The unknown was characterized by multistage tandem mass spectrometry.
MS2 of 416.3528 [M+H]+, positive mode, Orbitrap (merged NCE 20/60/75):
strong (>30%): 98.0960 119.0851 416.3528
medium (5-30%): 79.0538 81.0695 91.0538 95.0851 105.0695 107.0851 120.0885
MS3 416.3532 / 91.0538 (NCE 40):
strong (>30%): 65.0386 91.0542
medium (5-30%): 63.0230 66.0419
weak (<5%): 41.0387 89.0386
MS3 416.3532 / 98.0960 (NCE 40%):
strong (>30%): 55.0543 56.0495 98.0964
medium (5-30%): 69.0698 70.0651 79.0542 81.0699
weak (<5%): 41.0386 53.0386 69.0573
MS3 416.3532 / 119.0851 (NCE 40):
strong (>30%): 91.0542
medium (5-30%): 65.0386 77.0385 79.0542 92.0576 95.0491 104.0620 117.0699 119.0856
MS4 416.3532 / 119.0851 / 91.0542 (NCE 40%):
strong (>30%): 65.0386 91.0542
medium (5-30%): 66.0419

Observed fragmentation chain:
C27H46NO2+, minus C20H39NO2 gives C7H7+
C27H46NO2+, minus C21H34O2 gives C6H12N+
C27H46NO2+, minus C18H35NO2 gives C9H11+, minus C2H4 gives C7H7+
Formula: C27H45NO2
Smiles: CC1CCC2C(C)C3CCC4C(CC5C4CC(O)C4CC(O)CCC45C)C3CN2C1
Name: Hupehenine
